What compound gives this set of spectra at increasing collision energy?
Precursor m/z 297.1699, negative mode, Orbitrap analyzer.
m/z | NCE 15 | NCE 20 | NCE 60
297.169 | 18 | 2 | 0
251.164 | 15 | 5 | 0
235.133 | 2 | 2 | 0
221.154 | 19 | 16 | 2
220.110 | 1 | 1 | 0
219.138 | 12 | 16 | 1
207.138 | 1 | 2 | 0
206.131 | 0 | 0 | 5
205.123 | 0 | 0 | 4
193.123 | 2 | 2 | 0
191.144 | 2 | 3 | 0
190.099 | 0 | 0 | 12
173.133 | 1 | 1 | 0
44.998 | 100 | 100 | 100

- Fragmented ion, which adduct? [M+HCOO]-
- Formula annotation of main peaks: 251.164 C15H23O3-, 221.154 C14H21O2-, 219.138 C14H19O2-, 190.099 C12H14O2-
- What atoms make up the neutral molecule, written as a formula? C15H24O3
- Structure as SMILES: C1(O)(CO)C(C)=CC(=O)C2C(C)(C)CCCC21C
- What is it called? 9alpha,11-Dihydroxydrim-7-en-6-one
